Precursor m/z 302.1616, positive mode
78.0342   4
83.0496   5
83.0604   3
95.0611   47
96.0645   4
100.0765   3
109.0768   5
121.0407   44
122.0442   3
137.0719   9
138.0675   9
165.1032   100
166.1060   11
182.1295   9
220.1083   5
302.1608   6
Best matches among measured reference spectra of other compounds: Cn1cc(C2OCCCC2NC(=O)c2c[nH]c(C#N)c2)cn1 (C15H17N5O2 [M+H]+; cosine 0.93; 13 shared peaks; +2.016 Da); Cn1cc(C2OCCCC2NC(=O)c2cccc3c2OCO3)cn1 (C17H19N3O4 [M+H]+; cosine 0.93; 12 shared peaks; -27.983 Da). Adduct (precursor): [M+H]+. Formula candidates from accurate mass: C15H19N5O2 (+1.5 ppm), C10H19F4N5O (+5.8 ppm), C14H23NO6 (+5.9 ppm), C13H18F3N5 (+9.6 ppm); 23 CHNOPSFCl formulas within 10 ppm. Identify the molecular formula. C15H19N5O2. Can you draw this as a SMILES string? Cn1cc(C2OCCCC2NC(=O)Nc2cccnc2)cn1. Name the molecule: 3-[(2R,3S)-2-(1-methyl-1H-pyrazol-4-yl)oxan-3-yl]-1-(pyridin-3-yl)urea. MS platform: Bruker timsTOF Pro 2. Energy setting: stepped 20/40/60 eV. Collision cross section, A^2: 170.9.
